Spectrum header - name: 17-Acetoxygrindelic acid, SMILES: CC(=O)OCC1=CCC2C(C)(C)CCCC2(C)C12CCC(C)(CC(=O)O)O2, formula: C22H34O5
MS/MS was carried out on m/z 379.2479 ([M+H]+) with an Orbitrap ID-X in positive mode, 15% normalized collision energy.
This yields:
Strong [above 30% of base peak]: 201.1638 [C15H21+]; 319.2267 [C20H31O3+]. Medium [5-30%]: 131.0702 [C6H11O3+]; 157.0858 [C8H13O3+]; 241.1950 [C18H25+]; 301.2165 [C20H29O2+]. Weak [below 5%]: 145.1011 [C11H13+]; 283.2051 [C20H27O+].
